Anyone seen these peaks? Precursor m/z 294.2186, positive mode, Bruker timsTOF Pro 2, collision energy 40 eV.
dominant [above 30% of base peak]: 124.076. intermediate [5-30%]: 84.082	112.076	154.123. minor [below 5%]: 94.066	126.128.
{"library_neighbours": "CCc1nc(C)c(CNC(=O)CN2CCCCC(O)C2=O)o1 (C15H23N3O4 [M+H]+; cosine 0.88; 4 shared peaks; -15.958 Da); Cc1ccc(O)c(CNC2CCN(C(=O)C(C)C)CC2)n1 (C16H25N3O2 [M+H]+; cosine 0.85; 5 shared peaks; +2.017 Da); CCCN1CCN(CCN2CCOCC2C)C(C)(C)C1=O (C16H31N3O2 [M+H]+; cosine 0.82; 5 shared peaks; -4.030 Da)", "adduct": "[M+H]+", "formula": "C16H27N3O2", "diagnostic_ions": "84.082 = tetrahydropyridinium (piperidine type)", "smiles": "CCc1nc(C)c(CNC(=O)C2CCN(C(C)C)CC2)o1", "name": "N-[(2-ethyl-4-methyl-1,3-oxazol-5-yl)methyl]-1-(propan-2-yl)piperidine-4-carboxamide"}
